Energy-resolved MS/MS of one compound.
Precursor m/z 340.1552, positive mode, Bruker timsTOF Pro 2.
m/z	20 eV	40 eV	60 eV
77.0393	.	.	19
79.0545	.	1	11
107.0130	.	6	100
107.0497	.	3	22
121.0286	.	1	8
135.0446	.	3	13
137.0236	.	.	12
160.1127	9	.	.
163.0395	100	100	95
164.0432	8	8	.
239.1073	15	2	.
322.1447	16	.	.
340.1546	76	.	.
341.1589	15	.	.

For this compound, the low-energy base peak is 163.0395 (C9H7O3+) and the high-energy base peak is 107.0130 (C6H3O2+).
adduct: [M+H]+
formula: C20H21NO4
smiles: CC1CN(C(=O)c2cccc3c2OCCO3)CC(c2ccccc2)O1
